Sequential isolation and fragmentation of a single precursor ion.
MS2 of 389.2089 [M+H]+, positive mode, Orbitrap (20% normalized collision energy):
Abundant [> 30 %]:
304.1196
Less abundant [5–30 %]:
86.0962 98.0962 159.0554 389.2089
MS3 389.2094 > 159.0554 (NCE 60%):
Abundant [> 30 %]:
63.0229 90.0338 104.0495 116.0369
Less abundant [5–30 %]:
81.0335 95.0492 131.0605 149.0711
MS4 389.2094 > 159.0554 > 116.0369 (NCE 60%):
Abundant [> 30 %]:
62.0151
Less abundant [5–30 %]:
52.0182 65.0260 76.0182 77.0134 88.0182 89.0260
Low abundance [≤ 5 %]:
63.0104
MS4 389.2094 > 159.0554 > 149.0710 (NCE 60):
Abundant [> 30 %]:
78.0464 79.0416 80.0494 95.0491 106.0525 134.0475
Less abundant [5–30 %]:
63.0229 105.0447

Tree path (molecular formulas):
C22H25N6O+ -(C13H18N4)-> C9H7N2O+ -(C2H3O)-> C7H4N2+
Assigned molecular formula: C22H24N6O
What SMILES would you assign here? CC1CCCN1Cc1nc2ccc(NC(=O)c3ccc4c(cnn4C)c3)cc2[nH]1
